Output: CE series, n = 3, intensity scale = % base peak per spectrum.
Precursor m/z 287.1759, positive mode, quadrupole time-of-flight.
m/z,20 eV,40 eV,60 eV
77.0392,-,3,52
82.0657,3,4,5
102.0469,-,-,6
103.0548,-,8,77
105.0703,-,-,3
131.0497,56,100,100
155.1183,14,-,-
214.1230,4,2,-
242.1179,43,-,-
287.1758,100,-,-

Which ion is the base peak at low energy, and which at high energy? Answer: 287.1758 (C17H23N2O2+) and 131.0497 (C9H7O+), respectively.
1. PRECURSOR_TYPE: [M+H]+
2. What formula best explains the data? C17H22N2O2
3. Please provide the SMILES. CN(C)C(=O)C1CCN(Cc2coc3ccccc23)CC1
